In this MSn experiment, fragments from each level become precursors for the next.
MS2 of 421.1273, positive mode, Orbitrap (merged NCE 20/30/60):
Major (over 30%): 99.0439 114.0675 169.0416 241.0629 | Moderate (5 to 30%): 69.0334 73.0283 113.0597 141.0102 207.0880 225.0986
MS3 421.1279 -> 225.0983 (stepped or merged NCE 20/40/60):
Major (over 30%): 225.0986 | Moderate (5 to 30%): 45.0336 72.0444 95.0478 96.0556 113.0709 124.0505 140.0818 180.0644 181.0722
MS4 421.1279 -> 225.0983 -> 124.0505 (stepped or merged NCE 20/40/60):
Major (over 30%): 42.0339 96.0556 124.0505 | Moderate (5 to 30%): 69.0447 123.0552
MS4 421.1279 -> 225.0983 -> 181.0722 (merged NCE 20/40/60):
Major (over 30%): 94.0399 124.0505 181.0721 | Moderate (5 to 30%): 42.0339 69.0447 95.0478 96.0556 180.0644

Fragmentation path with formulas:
C19H22ClN4O5+ -(C10H9ClO2)-> C9H13N4O3+ -(C2H4O)-> C7H9N4O2+
1. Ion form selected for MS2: [M+H]+
2. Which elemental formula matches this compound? C19H21ClN4O5
3. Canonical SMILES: Cn1c(=O)c2c(ncn2CCOC(=O)C(C)(C)Oc2ccc(Cl)cc2)n(C)c1=O
4. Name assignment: Etofylline clofibrate
